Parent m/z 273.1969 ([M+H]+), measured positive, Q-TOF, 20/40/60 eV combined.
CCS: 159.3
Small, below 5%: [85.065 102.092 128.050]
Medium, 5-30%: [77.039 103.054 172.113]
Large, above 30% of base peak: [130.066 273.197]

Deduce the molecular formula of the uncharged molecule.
C17H24N2O
Groups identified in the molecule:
secondary amine; benzene ring; indole
Translate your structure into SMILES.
CC(CCc1c[nH]c2ccccc12)NC1CCCOC1
Name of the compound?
N-[4-(1H-indol-3-yl)butan-2-yl]oxan-3-amine
